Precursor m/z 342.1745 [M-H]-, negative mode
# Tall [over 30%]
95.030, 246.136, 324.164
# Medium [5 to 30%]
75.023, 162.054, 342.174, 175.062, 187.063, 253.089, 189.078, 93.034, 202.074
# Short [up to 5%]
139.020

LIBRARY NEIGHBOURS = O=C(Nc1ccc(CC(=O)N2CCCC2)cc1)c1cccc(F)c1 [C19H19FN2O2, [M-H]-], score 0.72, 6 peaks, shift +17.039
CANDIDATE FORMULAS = C17H29NO4S (+0.1 ppm), C16H27FN3O2P (-2.1 ppm), C18H22FN5O (+2.7 ppm), C10H26FN7O3S (+4.6 ppm); 18 CHNOPSFCl formulas within 5 ppm
FORMULA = C18H22FN5O
FRAGMENTS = 324.164 C18H19FN5-; 246.136 C12H16N5O-; 95.030 C6H4F-
RDBE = 10
SMILES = Cc1nc(N2CCN(C)CC2)nc(C)c1NC(=O)c1cccc(F)c1
INSTRUMENT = Orbitrap ID-X
COLLISION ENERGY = NCE 60%
